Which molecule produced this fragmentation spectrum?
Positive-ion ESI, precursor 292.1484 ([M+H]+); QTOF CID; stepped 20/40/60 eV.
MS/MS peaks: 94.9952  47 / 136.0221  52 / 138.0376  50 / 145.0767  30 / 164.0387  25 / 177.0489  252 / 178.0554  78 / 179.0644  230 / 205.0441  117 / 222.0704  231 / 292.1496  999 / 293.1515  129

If [M+H]+ is correct, the neutral compound is 292.1484 - 1.0073 = 291.1411 Da.
10 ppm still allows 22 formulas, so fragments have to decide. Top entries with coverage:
C15H21N3OS +2.0 ppm, 81%
C14H23ClFNO2 +3.4 ppm, 67%
C13H23FNO3P +4.0 ppm, 67%
C8H18FN9S +7.3 ppm, 53%
With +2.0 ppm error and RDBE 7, C15H21N3OS fits the fragments better than the alternatives.
Fragment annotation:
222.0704 C10H12N3OS+, loss of C5H10
205.0441 C10H9N2OS+, loss of C5H13N
179.0644 C9H11N2S+, loss of C6H11NO
177.0489 C9H9N2S+, loss of C6H13NO
Confirmed: c1(C)c(C(=O)NC(CC)CC)sc2nc(C)nc(C)c12 (C15H21N3OS).
